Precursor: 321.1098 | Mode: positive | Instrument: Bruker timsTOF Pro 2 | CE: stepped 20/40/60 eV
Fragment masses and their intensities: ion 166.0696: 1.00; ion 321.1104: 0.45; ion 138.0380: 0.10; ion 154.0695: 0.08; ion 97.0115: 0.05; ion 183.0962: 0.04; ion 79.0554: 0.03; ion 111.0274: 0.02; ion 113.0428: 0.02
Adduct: [M+H]+
Neutral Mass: 320.1017
Precursor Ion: C16H21N2OS2+
Fragments: 183.0962 C9H15N2S+; 166.0696 C9H12NS+; 154.0695 C8H12NS+; 138.0380 C7H8NS+; 97.0115 C5H5S+
Formula: C16H20N2OS2
Rdbe: 8
Groups: amide, thiophene, thiazole
Name: N-[2-(4,5,6,7-tetrahydro-1,3-benzothiazol-2-yl)ethyl]-3-(thiophen-3-yl)propanamide
Smiles: O=C(CCc1ccsc1)NCCc1nc2c(s1)CCCC2
